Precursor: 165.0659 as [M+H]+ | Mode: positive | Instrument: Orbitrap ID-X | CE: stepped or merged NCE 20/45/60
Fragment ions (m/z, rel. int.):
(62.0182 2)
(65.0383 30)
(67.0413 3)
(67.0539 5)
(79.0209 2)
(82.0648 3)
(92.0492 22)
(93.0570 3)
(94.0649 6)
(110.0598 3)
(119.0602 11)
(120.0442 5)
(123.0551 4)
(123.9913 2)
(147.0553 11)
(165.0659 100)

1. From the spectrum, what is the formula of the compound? C8H8N2O2
2. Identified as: 4-cyclopropylpyrimidine-5-carboxylic acid
3. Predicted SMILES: O=C(O)c1cncnc1C1CC1
